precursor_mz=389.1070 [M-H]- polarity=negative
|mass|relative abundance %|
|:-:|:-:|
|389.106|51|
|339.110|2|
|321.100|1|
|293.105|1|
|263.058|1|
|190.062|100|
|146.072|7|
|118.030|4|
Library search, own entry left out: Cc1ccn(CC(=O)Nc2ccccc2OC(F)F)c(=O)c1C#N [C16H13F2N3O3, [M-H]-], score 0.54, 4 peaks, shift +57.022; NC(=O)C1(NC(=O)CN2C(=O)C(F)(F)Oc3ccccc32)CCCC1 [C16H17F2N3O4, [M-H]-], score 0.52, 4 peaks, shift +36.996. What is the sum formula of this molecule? C18H16F2N4O4. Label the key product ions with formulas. 190.062 C9H8N3O2-; 146.072 C8H8N3-. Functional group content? ester; amide; benzene ring. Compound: {[2-(difluoromethoxy)phenyl]carbamoyl}methyl 1-ethyl-1H-1,2,3-benzotriazole-5-carboxylate. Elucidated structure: CCn1nnc2cc(C(=O)OCC(=O)Nc3ccccc3OC(F)F)ccc21. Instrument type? Bruker timsTOF Pro 2. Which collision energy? 20 eV. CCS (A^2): 193.1.
